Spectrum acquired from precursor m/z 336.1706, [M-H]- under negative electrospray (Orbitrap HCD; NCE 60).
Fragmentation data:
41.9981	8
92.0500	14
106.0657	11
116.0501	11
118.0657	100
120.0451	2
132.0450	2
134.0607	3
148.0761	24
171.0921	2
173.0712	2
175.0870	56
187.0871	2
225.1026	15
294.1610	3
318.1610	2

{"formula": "C20H23N3O2", "groups": "amide, aniline nitrogen, benzene ring, piperazine", "smiles": "CC(=O)Nc1cc(C(=O)N2CCN(c3ccccc3)CC2)ccc1C"}
